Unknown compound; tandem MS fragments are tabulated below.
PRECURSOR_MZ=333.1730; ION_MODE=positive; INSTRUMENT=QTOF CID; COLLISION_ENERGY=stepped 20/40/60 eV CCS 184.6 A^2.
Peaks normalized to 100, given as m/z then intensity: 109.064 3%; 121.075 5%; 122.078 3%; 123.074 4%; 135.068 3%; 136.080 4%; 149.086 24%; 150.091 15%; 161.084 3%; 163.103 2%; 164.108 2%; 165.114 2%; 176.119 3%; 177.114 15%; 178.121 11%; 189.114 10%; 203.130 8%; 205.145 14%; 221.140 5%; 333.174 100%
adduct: [M+H]+
precursor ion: C17H22FN4O2+
formula: C17H21FN4O2
smiles: c1nc(NCC(O)COc2cccc(F)c2)cc(N2CCCC2)n1
name: 1-(3-fluorophenoxy)-3-{[6-(pyrrolidin-1-yl)pyrimidin-4-yl]amino}propan-2-ol
